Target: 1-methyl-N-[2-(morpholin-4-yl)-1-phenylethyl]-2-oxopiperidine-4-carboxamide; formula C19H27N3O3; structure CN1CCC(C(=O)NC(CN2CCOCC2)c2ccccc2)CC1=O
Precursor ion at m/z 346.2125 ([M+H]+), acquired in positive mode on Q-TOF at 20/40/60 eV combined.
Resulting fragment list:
103.055, 17 = C8H7+; 112.076, 13 = C6H10NO+; 120.081, 16 = C8H10N+; 139.087, 41 = C7H11N2O+; 140.071, 26 = C7H10NO2+; 190.123, 49 = C12H16NO+; 259.145, 40 = C15H19N2O2+; 346.213, 100 = C19H28N3O3+
Ion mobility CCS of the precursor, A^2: 178.7
